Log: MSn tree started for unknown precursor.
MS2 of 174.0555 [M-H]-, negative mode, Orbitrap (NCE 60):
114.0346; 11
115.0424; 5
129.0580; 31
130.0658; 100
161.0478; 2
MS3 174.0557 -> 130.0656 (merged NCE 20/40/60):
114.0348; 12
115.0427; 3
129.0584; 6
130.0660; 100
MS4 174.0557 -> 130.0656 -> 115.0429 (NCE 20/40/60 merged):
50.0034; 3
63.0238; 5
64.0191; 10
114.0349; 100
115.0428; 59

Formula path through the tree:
C10H8NO2- -(CO2)-> C9H8N- -(CH3)-> C8H5N-
What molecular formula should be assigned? C10H9NO2. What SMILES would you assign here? Cc1cccc2cc(C(=O)O)[nH]c12. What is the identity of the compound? 7-methyl-1H-indole-2-carboxylic acid.
